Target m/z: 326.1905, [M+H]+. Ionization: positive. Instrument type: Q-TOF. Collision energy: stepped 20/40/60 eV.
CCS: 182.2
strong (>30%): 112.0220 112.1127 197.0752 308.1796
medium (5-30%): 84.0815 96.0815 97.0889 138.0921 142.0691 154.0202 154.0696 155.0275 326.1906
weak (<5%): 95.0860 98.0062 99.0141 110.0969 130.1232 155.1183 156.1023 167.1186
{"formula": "C16H27N3O2S", "smiles": "CC(C)Cc1ncc(CNC(=O)N2CCCC2C(C)(C)O)s1"}
